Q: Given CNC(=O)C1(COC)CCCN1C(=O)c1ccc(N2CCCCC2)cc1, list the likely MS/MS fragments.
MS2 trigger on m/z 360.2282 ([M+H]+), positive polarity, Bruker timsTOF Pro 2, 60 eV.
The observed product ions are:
161.1207 [100];
132.0447 [62];
188.1073 [56];
105.0575 [53];
120.0447 [43];
146.0605 [40];
104.0499 [17];
118.0646 [14];
117.0574 [13];
91.0547 [12];
132.0809 [11];
160.1127 [11]
Ion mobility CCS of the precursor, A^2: 200.1
